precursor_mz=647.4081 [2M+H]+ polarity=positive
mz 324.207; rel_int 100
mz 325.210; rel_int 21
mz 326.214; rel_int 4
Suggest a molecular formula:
C20H25N3O
State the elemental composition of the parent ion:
C40H51N6O2+
MS2 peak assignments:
324.207 C20H26N3O+
Instrument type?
Bruker timsTOF Pro 2
Which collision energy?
20 eV
Collision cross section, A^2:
253.7
